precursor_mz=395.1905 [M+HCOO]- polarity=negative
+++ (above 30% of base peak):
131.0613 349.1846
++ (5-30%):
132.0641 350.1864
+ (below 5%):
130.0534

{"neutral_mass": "350.1918", "formula": "C18H24F2N4O", "fragments": "349.1846 C18H23F2N4O-, 131.0613 C8H7N2-", "rdbe": "8", "smiles": "Cc1nc2ccccc2n1CCNC(=O)C1CCN(CC(F)F)CC1", "instrument": "Bruker timsTOF Pro 2", "collision_energy": "stepped 20/40/60 eV", "ccs": "210.4"}
